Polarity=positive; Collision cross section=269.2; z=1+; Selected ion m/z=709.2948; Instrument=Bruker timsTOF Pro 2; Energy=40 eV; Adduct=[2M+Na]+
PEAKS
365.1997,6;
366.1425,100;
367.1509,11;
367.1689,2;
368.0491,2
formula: C18H21N3O4
fragments: 366.1425 C18H21N3NaO4+
